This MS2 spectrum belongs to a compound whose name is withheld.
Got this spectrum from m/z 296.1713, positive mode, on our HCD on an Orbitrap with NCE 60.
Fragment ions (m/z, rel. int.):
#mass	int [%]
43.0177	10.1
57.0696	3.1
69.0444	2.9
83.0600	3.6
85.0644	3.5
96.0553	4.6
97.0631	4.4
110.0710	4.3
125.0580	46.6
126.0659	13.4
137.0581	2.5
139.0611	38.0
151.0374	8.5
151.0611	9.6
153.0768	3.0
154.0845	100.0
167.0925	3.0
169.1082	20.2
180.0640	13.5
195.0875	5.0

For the [M+H]+ case the neutral comes to 296.1713 - 1.0073 = 295.1640 Da.
Within 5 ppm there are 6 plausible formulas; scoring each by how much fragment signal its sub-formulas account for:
C11H23F2N5S -0.7 ppm, 8%
C13H21N5O3 -1.4 ppm, 100%
C8H22ClN9O +1.5 ppm, 15%
C12H25NO7 +3.1 ppm, 6%
Assigned: C13H21N5O3; ppm error -1.4; rings + double bonds 6.
Product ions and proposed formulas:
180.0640 C7H8N4O2+, loss of C6H14NO
169.1082 C7H13N4O+, loss of C6H9NO2
154.0845 C6H10N4O+, loss of C7H12NO2
139.0611 C5H7N4O+, loss of C8H15NO2
126.0659 C5H8N3O+, loss of C8H14N2O2
125.0580 C5H7N3O+, loss of C8H15N2O2
43.0177 C2H3O+, loss of C11H19N5O2
Result: 1-[4-(dimethylamino)-6-methoxypyrimidin-5-yl]-3-(3-methyloxolan-3-yl)urea | C13H21N5O3 | COc1ncnc(N(C)C)c1NC(=O)NC1(C)CCOC1
Without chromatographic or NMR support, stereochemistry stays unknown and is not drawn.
